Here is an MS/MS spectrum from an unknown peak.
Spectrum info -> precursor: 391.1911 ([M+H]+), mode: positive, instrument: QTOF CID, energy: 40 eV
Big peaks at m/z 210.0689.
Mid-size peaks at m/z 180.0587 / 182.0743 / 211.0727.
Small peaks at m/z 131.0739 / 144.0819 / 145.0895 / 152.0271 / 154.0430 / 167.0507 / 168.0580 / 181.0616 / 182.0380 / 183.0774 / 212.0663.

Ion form [M+H]+; neutral M computed as 391.1911 - 1.0073 = 390.1838.
Elemental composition C20H27ClN4O2 (+4.0 ppm, RDBE 9), picked from 101 formulas within 10 ppm.
Candidate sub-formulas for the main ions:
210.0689 C11H13ClNO+, loss of C9H15N3O
182.0743 C10H13ClN+, loss of C10H15N3O2
180.0587 C10H11ClN+, loss of C10H17N3O2
154.0430 C8H9ClN+, loss of C12H19N3O2
152.0271 C8H7ClN+, loss of C12H21N3O2
Candidate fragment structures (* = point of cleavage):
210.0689 *Cc1c(Cl)cccc1N1CCOCC1
Everything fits OC1CC(Cn2cccn2)CC1NCc1c(Cl)cccc1N1CCOCC1, a C20H27ClN4O2 molecule.
